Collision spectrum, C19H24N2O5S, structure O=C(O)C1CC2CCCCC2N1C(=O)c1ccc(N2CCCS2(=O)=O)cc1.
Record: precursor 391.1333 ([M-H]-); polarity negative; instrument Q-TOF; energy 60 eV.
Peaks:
* 63.9633 <1.00> O2S-
* 104.0507 <0.80> C7H6N-
* 107.0382 <0.03> C6H5NO-
* 132.0813 <0.19> C9H10N-
* 173.0731 <0.08> C10H9N2O-
* 196.0463 <0.03>
* 241.1359 <0.06> C15H17N2O-
* 269.1606 <0.03>
CCS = 197.1
